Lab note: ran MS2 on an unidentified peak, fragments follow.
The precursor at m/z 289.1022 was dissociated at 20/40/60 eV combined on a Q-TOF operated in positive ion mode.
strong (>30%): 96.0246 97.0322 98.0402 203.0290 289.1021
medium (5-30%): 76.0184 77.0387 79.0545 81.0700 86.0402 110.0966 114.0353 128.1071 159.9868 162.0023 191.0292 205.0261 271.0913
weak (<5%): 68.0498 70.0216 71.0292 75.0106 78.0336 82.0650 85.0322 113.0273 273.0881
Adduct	[M+H]+
Formula	C12H17FN2O3S
Smiles	CN(CC1(O)CCCC1)S(=O)(=O)c1cncc(F)c1
